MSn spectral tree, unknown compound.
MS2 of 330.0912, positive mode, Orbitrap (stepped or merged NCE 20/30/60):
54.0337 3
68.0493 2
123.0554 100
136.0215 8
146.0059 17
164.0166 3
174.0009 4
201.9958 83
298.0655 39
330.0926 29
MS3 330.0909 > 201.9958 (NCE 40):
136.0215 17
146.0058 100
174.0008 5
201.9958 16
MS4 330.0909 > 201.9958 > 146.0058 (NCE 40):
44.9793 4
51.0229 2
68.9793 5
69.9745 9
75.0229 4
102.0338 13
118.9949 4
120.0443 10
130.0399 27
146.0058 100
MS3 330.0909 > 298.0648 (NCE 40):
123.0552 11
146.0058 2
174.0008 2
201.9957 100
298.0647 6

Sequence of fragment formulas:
C16H16N3O3S+ -(C6H12N2O)-> C10H4NO2S+ -(C2O2)-> C8H4NS+
C16H16N3O3S+ -(CH4O)-> C15H12N3O2S+
adduct	[M+H]+
formula	C16H15N3O3S
smiles	O=C(Nc1c(C(=O)OC)sc2ccccc12)c1c(C)cnn1C
